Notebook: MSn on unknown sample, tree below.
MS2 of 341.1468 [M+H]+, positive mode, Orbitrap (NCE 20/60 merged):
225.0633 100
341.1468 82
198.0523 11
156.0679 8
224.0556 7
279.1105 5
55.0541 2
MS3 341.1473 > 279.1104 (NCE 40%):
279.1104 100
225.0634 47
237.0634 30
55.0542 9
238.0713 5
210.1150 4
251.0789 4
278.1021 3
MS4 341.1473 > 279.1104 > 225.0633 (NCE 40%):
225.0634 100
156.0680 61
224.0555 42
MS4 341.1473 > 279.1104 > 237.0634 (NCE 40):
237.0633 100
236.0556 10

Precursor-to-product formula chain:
C17H20F3N2O2+ -(C2H6O2)-> C15H14F3N2+ -(C4H6)-> C11H8F3N2+
C17H20F3N2O2+ -(C2H6O2)-> C15H14F3N2+ -(C3H6)-> C12H8F3N2+
Q: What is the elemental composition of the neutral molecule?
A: C17H19F3N2O2
Q: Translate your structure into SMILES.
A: OCCOC1CCN(c2ccnc3cc(C(F)(F)F)ccc23)CC1
